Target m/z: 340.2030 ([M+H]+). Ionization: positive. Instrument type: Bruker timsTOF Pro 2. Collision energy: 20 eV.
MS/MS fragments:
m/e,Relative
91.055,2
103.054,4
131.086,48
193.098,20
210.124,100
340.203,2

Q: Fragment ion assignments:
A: 210.124 C10H16N3O2+; 193.098 C10H13N2O2+; 131.086 C10H11+; 103.054 C8H7+
Q: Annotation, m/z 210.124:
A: C10H16N3O2+
Q: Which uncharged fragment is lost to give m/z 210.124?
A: C10H10
Q: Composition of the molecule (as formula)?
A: C20H25N3O2
Q: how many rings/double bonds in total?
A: 10
Q: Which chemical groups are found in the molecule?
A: amide; benzene ring
Q: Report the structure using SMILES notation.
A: O=C(CCc1nnc(C2CCCC2)o1)NC1(c2ccccc2)CCC1
